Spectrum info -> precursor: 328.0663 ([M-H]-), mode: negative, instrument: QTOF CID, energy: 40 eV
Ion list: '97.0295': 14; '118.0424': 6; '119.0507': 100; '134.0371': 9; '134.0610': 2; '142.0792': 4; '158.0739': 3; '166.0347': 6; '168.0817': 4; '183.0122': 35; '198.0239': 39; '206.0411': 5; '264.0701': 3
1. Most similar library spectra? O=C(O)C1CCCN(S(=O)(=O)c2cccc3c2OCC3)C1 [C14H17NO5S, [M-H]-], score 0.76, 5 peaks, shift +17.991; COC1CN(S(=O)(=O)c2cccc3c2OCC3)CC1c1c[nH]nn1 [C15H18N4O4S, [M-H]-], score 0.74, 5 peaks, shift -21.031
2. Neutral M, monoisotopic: 329.0733
3. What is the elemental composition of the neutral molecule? C14H16FNO5S
4. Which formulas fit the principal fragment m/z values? 198.0239 C5H9FNO4S-, 183.0122 C8H7O3S-, 119.0507 C8H7O-
5. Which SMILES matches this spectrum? O=C(O)C(F)C1CCN(S(=O)(=O)c2cccc3c2OCC3)C1
